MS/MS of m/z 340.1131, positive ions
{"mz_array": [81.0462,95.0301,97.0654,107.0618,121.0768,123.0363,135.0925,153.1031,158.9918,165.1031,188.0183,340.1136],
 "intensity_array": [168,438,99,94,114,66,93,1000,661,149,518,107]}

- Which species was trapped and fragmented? [M+H]+
- Which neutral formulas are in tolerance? C15H18FN3O3S (+1.6 ppm), C12H23Cl2N5S (+2.1 ppm), C16H19FNO4P (+6.6 ppm), C12H22FN3O3S2 (-8.4 ppm); 75 CHNOPSFCl formulas within 10 ppm
- Predicted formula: C15H18FN3O3S
- Can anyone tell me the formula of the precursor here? C15H19FN3O3S+
- Exercise: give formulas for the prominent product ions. 188.0183 C7H7FNO2S+, 158.9918 C6H4FO2S+, 97.0654 C6H9O+, 95.0301 C6H4F+
- Identify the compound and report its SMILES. O=S(=O)(NCC1CCCOC1c1cn[nH]c1)c1ccccc1F
- Name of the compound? 2-fluoro-N-{[(2R,3S)-2-(1H-pyrazol-4-yl)oxan-3-yl]methyl}benzene-1-sulfonamide
- Instrument: Bruker timsTOF Pro 2
- Energy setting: 20/40/60 eV combined
- Collision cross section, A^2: 177.2
